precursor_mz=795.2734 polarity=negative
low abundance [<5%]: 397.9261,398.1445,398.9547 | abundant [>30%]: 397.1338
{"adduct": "[2M-H]-", "formula": "C20H22N4O3S", "precursor_ion": "C40H43N8O6S2-", "instrument": "Bruker timsTOF Pro 2", "collision_energy": "20/40/60 eV combined", "ccs": "270.6"}
